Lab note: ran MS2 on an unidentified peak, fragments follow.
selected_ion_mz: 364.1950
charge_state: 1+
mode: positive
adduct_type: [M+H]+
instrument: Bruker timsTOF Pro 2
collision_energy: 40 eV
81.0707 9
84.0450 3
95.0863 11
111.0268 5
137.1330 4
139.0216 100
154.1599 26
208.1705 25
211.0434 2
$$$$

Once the [M+H]+ adduct is accounted for, M = 364.1950 - 1.0073 = 363.1877 Da.
Formula: C20H29NO3S, +2.5 ppm, RDBE 7 (one of 41 candidates at 10 ppm).
Product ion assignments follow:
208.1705 C13H22NO+, loss of C7H8O2S
154.1599 C10H20N+, loss of C10H10O3S
139.0216 C7H7OS+, loss of C13H23NO2
137.1330 C10H17+, loss of C10H13NO3S
111.0268 C6H7S+, loss of C14H23NO3
95.0863 C7H11+, loss of C13H19NO3S
81.0707 C6H9+, loss of C14H21NO3S
Bond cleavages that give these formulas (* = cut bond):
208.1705 *CCC(=O)N1CCCC1C1CCCCC1
154.1599 *N1CCCC1C1CCCCC1
137.1330 *CCCC(*)C1CCCCC1
95.0863 *C(*)C1CCCCC1
These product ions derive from Cc1ccc(S(=O)(=O)CCC(=O)N2CCCC2C2CCCCC2)cc1, molecular formula C20H29NO3S.
